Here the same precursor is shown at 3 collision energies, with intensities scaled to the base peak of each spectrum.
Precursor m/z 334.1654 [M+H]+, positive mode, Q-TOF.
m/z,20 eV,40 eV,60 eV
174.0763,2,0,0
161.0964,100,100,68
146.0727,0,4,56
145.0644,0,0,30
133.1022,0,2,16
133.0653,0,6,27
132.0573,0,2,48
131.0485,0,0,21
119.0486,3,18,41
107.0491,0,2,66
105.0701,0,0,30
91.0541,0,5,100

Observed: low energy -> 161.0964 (C11H13O+) base peak; high energy -> 91.0541 (C7H7+) base peak.
{"fragments": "161.0964 C11H13O+, 146.0727 C10H10O+, 145.0644 C10H9O+, 133.1022 C10H13+, 133.0653 C9H9O+, 132.0573 C9H8O+, 131.0485 C9H7O+, 119.0486 C8H7O+", "formula": "C18H23NO5", "smiles": "CC1(C)CC(NC(=O)C2=CC(O)C(O)C(O)C2)c2ccccc2O1"}
